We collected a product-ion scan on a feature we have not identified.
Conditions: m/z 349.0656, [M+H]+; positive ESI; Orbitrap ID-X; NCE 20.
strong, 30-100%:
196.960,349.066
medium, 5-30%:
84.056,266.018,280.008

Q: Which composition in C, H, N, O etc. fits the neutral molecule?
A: C15H17BrN4O
Q: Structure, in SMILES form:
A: c1nnc(C2CCCN2C(=O)c2cc(Br)ccc2C)n1C
